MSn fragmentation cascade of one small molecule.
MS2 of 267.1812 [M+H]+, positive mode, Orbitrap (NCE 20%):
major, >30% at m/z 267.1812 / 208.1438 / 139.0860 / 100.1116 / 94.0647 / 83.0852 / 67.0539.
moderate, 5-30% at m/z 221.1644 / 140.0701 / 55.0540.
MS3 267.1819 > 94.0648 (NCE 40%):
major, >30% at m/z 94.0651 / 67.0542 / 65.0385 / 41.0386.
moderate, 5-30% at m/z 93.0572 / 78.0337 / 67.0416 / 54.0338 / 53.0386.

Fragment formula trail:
C13H23N4O2+ -(C7H15N3O2)-> C6H8N+
So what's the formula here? C13H22N4O2. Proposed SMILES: n1nn(CC(=O)NCC(O)CC(C)C)cc1C1CC1.
